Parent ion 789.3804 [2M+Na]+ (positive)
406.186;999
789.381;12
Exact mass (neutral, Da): 383.1957
So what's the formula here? C20H25N5O3
MS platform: Bruker timsTOF Pro 2
Which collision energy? 20 eV
Collision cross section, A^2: 266.3
